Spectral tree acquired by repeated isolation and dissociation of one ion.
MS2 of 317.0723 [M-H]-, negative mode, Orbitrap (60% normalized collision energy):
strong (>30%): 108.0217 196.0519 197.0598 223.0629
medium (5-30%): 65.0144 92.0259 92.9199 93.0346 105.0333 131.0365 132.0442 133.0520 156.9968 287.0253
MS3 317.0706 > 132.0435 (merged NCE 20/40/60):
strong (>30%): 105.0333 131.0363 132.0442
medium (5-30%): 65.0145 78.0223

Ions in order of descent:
C14H13N4O3S- -(C8H9O3S)-> C6H4N4-
Give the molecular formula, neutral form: C14H14N4O3S. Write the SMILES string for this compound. CCOc1ccccc1S(=O)(=O)Nc1cnc2ccnn2c1.
